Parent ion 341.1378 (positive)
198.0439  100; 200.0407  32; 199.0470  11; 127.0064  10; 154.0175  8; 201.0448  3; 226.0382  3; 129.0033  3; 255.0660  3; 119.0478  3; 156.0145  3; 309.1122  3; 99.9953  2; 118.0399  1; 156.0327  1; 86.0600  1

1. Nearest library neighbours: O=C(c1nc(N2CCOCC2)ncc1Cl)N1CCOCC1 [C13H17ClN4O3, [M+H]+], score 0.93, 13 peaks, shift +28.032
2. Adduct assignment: [M+H]+
3. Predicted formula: C15H21ClN4O3
4. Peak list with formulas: 255.0660 C10H12ClN4O2+, 226.0382 C9H9ClN3O2+, 198.0439 C8H9ClN3O+, 154.0175 C6H5ClN3+
5. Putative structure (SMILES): COC1CCN(C(=O)c2nc(N3CCOCC3)ncc2Cl)CC1
6. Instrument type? Bruker timsTOF Pro 2
7. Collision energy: 40 eV
8. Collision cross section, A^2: 178.4
